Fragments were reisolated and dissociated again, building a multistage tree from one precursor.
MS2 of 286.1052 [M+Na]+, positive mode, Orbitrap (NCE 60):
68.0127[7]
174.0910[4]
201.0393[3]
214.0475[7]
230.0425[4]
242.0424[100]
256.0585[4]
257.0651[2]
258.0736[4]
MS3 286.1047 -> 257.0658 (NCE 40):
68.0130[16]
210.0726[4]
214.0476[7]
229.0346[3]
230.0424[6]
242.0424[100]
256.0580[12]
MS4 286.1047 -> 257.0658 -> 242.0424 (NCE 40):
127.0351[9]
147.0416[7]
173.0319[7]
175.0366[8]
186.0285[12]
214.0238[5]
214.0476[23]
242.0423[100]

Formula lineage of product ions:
C14H17NNaO4+ -(C2H5)-> C12H12NNaO4+ -(CH3)-> C11H9NNaO4+
formula	C14H17NO4
smiles	CC(C)(C)OC(=O)N1Cc2ccccc2C1C(=O)O
